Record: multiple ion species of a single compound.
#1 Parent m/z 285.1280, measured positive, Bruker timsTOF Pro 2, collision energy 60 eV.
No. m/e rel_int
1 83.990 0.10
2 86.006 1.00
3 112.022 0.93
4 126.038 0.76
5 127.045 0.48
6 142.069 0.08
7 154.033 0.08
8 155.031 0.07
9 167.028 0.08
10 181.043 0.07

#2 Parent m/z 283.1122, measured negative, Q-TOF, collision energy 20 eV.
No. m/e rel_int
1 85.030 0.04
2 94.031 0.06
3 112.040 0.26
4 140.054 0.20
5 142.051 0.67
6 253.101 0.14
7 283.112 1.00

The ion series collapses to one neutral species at 284.1207 from 285.1280 as [M+H]+, 284.1195 from 283.1122 as [M-H]-.
{"formula": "C13H20N2O3S", "fragments": "from the [M-H]- precursor, 253.101 C12H17N2O2S-, 142.051 C6H8NO3-, 140.054 C7H10NS-, 112.040 C5H6NO2-, 94.031 C5H4NO-", "smiles": "CC(C)(C)c1ncc(C(=O)NCC2(CO)COC2)s1"}
